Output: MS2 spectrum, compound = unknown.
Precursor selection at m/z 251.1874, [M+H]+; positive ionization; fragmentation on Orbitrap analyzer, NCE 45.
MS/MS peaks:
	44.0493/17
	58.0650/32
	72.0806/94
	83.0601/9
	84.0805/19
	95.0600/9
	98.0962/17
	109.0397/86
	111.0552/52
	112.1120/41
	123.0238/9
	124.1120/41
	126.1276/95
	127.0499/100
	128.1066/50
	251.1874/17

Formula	C13H22N4O
Smiles	N1(CC)CCCC(CNC(=O)c2ccn(C)n2)C1
